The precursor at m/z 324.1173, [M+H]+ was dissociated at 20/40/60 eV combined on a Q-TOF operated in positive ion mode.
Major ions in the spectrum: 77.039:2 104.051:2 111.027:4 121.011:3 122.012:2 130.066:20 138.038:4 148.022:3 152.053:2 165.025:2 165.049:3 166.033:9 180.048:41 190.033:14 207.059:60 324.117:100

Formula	C18H17N3OS
Smiles	CCc1c(C)sc2nc(Cc3c[nH]c4ccccc34)[nH]c(=O)c12
